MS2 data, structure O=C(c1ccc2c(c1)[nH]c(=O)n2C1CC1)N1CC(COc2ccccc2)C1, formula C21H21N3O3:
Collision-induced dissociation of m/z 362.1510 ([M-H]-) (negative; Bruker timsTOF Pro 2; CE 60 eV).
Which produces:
> 30 %: 131.025 [C7H3N2O-], 144.033 [C8H4N2O-], 172.064 [C10H8N2O-]
5–30 %: 93.035 [C6H5O-], 187.038, 200.046 [C10H6N3O2-], 227.070, 240.079 [C13H10N3O2-]
